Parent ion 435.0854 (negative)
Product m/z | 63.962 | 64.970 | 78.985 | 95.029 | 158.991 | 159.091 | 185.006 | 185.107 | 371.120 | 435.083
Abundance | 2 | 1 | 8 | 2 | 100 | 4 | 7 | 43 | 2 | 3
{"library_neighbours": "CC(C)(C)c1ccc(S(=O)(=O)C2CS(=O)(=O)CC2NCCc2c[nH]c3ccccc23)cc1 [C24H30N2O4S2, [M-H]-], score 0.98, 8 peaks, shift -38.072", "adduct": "[M-H]-", "formula": "C20H21FN2O4S2", "smiles": "O=S1(=O)CC(NCCc2c[nH]c3ccccc23)C(S(=O)(=O)c2ccc(F)cc2)C1", "instrument": "Orbitrap ID-X", "collision_energy": "NCE 20%"}
